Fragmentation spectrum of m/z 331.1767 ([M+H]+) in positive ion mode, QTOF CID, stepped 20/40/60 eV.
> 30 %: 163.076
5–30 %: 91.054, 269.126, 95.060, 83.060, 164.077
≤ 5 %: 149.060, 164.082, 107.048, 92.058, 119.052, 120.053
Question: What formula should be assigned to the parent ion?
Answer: C17H23N4O3+
Question: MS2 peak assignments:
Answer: 163.076 C10H11O2+, 149.060 C9H9O2+, 95.060 C5H7N2+, 91.054 C7H7+, 83.060 C4H7N2+
Question: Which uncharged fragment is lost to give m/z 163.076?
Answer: C7H12N4O
Question: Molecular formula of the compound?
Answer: C17H22N4O3
Question: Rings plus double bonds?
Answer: 9
Question: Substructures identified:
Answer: urea, benzene ring, pyrazole
Question: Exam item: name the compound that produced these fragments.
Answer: 1-[1-(2,3-dihydro-1,4-benzodioxin-6-yl)ethyl]-3-methyl-3-[(1-methyl-1H-pyrazol-4-yl)methyl]urea
Question: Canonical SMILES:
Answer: CC(NC(=O)N(C)Cc1cnn(C)c1)c1ccc2c(c1)OCCO2
